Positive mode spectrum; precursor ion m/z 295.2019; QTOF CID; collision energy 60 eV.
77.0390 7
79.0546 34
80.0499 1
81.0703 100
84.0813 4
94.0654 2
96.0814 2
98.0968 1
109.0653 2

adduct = [M+H]+
formula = C16H26N2O3
smiles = COC(=O)C1CCC(C(=O)N2CC3CN(C)CC3C2)CC1
name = methyl (1r,4r)-4-[(3aR,6aS)-5-methyl-octahydropyrrolo[3,4-c]pyrrole-2-carbonyl]cyclohexane-1-carboxylate
